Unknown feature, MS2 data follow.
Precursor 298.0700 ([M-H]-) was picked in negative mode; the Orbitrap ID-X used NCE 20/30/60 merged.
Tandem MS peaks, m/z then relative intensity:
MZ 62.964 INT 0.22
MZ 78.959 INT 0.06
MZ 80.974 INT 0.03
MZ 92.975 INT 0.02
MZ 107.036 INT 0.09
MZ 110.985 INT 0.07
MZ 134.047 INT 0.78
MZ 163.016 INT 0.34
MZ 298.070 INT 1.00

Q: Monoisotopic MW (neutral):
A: 299.0783
Q: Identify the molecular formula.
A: C10H14N5O4P
Q: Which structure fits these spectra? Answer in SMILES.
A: Nc1ncc2ncn(CC3(OCP(=O)(O)O)CC3)c2n1
Q: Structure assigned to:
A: Besifovir
